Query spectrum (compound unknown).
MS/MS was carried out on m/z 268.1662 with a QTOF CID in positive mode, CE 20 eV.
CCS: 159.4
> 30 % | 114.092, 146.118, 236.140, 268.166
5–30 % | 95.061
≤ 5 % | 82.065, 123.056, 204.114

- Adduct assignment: [M+H]+
- MolecularFormula: C13H21N3O3
- Groups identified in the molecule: amide; methoxy; pyrrolidine; pyrazole
- Proposed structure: COCC1CC(OC)CN1C(=O)Cc1ccn(C)n1
